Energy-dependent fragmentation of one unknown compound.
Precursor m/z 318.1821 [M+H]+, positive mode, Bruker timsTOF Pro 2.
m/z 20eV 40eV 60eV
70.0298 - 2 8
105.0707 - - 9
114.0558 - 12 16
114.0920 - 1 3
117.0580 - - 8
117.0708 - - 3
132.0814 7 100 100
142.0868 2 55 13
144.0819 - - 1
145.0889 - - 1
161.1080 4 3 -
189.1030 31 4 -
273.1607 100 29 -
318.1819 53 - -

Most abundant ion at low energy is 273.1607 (C16H21N2O2+); at high energy it is 132.0814 (C9H10N+).
Q: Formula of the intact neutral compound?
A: C17H23N3O3
Q: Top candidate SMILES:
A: NC(=O)C1c2ccccc2CCN1CCC(=O)N1CCOCC1
